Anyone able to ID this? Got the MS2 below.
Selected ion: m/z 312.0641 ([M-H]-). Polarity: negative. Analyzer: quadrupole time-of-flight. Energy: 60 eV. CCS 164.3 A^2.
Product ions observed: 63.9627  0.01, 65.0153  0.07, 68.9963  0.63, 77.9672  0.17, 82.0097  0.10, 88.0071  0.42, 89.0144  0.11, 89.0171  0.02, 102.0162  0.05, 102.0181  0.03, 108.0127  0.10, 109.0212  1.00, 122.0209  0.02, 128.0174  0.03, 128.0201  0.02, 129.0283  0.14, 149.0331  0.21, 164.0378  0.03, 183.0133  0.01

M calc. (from [M-H]-): 312.0641 + 1.0073 = 313.0714 Da
59 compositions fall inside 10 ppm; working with C10H14F3N3O3S (+1.9 ppm; RDBE 4).
Major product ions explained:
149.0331 C5H4F3N2-, loss of C5H9NO3S
109.0212 C5H2FN2-, loss of C5H11F2NO3S
108.0127 C2H6NO2S-, loss of C8H7F3N2O
77.9672 NO2S-, loss of C10H13F3N2O
68.9963 CF3-, loss of C9H13N3O3S
For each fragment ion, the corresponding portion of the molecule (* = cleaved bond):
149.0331 *c1cnn(CC(F)(F)F)c1
77.9672 *NS(*)(=O)=O
68.9963 *C(F)(F)F
These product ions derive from CC1(NS(=O)(=O)c2cnn(CC(F)(F)F)c2)CCOC1, molecular formula C10H14F3N3O3S.
